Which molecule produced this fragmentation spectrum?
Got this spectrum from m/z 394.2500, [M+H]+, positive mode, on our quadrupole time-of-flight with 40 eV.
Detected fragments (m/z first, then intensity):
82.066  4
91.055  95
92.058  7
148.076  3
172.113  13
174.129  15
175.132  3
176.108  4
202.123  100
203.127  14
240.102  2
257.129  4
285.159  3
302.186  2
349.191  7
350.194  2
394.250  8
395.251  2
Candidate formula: C24H31N3O2
SMILES: N(CCc1cccc(C(=O)N(C)C)c1)C(=O)C1CCN(Cc2ccccc2)CC1
Proposed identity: 1-benzyl-N-{2-[3-(dimethylcarbamoyl)phenyl]ethyl}piperidine-4-carboxamide
